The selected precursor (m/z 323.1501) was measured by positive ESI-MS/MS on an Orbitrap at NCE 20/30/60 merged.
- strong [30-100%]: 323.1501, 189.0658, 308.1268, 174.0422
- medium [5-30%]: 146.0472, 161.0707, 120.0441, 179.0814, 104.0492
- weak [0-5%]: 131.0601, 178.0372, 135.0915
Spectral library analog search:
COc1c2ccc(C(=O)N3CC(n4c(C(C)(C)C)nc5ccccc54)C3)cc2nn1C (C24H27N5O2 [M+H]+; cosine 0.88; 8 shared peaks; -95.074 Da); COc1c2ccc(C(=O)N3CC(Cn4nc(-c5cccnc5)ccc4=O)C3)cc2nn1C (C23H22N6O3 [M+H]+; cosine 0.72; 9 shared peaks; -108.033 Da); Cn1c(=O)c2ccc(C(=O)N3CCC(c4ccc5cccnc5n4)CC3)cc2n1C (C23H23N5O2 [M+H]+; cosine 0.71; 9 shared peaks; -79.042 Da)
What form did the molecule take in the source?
[M+H]+
Which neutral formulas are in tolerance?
C18H18N4O2 (-0.5 ppm), C18H26OS2 (+1.0 ppm), C11H23F4N2O2P (-1.6 ppm); 21 CHNOPSFCl formulas within 5 ppm
Which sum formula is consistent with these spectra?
C18H18N4O2
Label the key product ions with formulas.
308.1268 C17H16N4O2+; 189.0658 C10H9N2O2+; 174.0422 C9H6N2O2+; 161.0707 C9H9N2O+; 146.0472 C8H6N2O+; 131.0601 C8H7N2+; 104.0492 C7H6N+
What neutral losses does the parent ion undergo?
CH3 (a methyl radical) to 308.1268
Structure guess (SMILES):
c1cc2c(cn1)CCCN2C(=O)c1ccc2c(OC)n(C)nc2c1
